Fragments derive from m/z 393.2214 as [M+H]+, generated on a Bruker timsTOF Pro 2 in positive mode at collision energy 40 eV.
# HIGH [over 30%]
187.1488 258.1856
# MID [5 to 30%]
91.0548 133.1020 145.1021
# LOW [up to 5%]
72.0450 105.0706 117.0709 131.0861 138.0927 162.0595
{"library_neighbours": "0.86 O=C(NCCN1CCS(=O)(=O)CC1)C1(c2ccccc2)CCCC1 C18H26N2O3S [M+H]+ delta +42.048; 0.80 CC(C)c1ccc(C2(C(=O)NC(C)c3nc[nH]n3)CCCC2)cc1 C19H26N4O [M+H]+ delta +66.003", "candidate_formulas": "C11H28ClF3N10 (+0.6 ppm), C18H33FN2O4S (-1.0 ppm), C21H32N2O3S (+1.9 ppm); 61 CHNOPSFCl formulas within 10 ppm", "formula": "C21H32N2O3S", "rdbe": "7", "smiles": "CC(C)c1ccc(C2(C(=O)NCCN3CCS(=O)(=O)CC3)CCCC2)cc1"}
